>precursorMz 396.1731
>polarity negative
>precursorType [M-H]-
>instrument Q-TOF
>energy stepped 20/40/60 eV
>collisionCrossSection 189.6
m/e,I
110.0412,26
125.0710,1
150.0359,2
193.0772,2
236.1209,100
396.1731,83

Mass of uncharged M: 397.1802
Any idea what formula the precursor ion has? C22H23FN3O3-
What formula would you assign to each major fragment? 236.1209 C12H15FN3O-; 110.0412 C6H5FN-
The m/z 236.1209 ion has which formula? C12H15FN3O-
To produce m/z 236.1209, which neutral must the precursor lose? C10H8O2
Formula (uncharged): C22H24FN3O3
What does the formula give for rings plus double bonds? 12
Which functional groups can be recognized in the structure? amide; tertiary amine; benzene ring; piperazine; aryl fluoride
Tentative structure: O=C(CN1CCN(C(=O)Cc2ccc3c(c2)CCO3)CC1)Nc1ccc(F)cc1
